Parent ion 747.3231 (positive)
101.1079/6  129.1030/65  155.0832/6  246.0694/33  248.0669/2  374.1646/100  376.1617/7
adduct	[2M+H]+
formula	C18H23N5O2S
precursor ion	C36H47N10O4S2+
fragments	374.1646 C18H24N5O2S+, 129.1030 C6H13N2O+, 101.1079 C5H13N2+
smiles	CN1CCCN(C(=O)Nc2nnc(C(C)(C)c3ccccc3)s2)CC1=O
name	4-methyl-3-oxo-N-[5-(2-phenylpropan-2-yl)-1,3,4-thiadiazol-2-yl]-1,4-diazepane-1-carboxamide
instrument	Bruker timsTOF Pro 2
collision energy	40 eV
ccs	276.6
